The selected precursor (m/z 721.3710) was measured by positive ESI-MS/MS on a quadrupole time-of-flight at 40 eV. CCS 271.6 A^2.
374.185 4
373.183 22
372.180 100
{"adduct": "[2M+Na]+", "neutral_mass": "349.1903", "formula": "C20H23N5O", "rdbe": "12"}
